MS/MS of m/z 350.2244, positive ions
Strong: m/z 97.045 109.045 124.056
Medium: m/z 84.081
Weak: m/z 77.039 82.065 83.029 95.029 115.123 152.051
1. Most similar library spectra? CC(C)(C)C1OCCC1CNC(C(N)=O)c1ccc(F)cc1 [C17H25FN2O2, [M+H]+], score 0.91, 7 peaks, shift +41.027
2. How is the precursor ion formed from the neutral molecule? [M+H]+
3. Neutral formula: C19H28FN3O2
4. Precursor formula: C19H29FN3O2+
5. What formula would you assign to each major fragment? 124.056 C7H7FN+, 115.123 C6H15N2+, 109.045 C7H6F+, 97.045 C6H6F+, 84.081 C5H10N+, 77.039 C6H5+
6. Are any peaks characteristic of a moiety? 109.045 = fluorobenzyl; 77.039 = phenyl
7. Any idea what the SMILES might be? CCCCC(=O)N1CCC(CN(C)C(C(N)=O)c2ccc(F)cc2)C1
8. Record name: 2-(4-fluorophenyl)-2-{methyl[(1-pentanoylpyrrolidin-3-yl)methyl]amino}acetamide
9. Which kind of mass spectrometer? Bruker timsTOF Pro 2
10. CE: 60 eV
11. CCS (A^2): 182.7
